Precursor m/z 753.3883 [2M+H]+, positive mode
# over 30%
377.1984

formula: C22H24N4O2
fragments: 377.1984 C22H25N4O2+
instrument: Bruker timsTOF Pro 2
collision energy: 40 eV
ccs: 264.9
